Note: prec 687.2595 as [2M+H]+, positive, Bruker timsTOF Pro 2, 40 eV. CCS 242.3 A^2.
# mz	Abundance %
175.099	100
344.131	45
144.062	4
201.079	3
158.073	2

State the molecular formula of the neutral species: C17H15F2N5O
Determine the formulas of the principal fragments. 344.131 C17H16F2N5O+; 144.062 C7H8F2N+
Rings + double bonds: 12
Output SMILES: C(NC(=O)NCc1cc(F)ccc1F)c1nc(-c2ccccc2)n[nH]1
Q: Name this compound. 1-[(2,5-difluorophenyl)methyl]-3-[(3-phenyl-1H-1,2,4-triazol-5-yl)methyl]urea
